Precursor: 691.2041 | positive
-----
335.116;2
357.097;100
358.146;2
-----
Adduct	[2M+Na]+
Neutral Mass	334.1077
Formula	C15H15FN4O4
Fragments	357.097 C15H15FN4NaO4+
Instrument	Bruker timsTOF Pro 2
Collision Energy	20 eV
Ccs	247.4
